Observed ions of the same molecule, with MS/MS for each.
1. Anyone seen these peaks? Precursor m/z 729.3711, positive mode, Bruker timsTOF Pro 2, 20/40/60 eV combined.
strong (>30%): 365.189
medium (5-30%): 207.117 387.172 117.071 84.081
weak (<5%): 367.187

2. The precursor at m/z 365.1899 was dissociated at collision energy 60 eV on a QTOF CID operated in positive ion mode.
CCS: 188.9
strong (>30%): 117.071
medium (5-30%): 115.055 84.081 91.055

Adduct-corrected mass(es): 364.1819 from 729.3711 as [2M+H]+; 364.1826 from 365.1899 as [M+H]+.
Q: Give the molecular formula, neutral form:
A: C19H28N2O3S
Q: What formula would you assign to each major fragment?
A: from the [M+H]+ precursor, 117.071 C9H9+; 115.055 C9H7+; 91.055 C7H7+; 84.081 C5H10N+
Q: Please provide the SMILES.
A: CCCS(=O)(=O)NC1CCN(C(=O)CC2CCc3ccccc32)CC1
Q: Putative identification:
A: N-{1-[2-(2,3-dihydro-1H-inden-1-yl)acetyl]piperidin-4-yl}propane-1-sulfonamide
